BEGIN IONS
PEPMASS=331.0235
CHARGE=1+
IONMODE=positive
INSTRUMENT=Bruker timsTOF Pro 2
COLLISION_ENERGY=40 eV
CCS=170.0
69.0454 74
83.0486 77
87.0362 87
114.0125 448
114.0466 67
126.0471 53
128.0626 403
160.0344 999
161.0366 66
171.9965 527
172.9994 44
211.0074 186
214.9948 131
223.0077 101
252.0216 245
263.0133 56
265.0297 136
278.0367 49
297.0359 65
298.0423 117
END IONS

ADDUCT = [M+H]+
NEUTRAL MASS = 330.0154
PRECURSOR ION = C12H10ClF2N4OS+
FRAGMENTS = 160.0344 C5H7FN3S+, 114.0466 C4H5FN3+, 114.0125 C3H4N3S+
FORMULA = C12H9ClF2N4OS
RDBE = 9
GROUPS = thioether, benzene ring, aryl fluoride, aryl chloride
SMILES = c1(Cl)cc(F)cc2nc(SCc3ncnn3CCF)oc12
